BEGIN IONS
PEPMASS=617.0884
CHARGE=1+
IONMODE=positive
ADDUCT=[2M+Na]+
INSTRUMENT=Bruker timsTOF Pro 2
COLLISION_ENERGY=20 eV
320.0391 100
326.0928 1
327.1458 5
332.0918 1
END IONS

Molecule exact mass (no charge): 297.0493. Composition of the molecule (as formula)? C13H15NO3S2.
